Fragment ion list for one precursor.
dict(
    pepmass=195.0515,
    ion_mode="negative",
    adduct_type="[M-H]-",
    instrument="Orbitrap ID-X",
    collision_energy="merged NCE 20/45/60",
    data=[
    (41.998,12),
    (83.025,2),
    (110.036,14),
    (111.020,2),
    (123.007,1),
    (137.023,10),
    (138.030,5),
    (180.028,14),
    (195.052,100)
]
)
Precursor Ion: C7H7N4O3-
Neutral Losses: CH3 (a methyl radical) to 180.028
Diagnostic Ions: 41.998 = cyanate
Formula: C7H8N4O3
Class: Purines and purine derivatives
Groups: imidazole, pyrimidine
Smiles: Cn1c(=O)c2[nH]c(=O)[nH]c2n(C)c1=O
Name: 1,3-Dimethyluric acid
